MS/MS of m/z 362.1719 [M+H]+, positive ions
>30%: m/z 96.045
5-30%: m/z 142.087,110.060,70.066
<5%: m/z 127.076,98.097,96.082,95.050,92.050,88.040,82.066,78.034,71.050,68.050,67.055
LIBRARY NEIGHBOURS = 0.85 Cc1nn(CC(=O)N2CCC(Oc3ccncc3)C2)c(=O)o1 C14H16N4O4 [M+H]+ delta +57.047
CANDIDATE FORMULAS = C18H23N3O5 (+2.4 ppm), C13H24ClN7O3 (+4.7 ppm), C15H27N3O5S (-7.0 ppm), C10H26Cl2FN9 (-7.2 ppm), C14H24F5N3S (+9.7 ppm); 63 CHNOPSFCl formulas within 10 ppm
FORMULA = C18H23N3O5
FRAGMENTS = 142.087 C7H12NO2+; 110.060 C6H8NO+; 96.045 C5H6NO+
DIAGNOSTIC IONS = 70.066 = pyrrolinium (proline/pyrrolidine immonium)
SMILES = COC(=O)C1CCN(C(=O)C(=O)N2CCC(Oc3ccncc3)C2)CC1
INSTRUMENT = Bruker timsTOF Pro 2
COLLISION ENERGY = 60 eV
CCS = 190.8
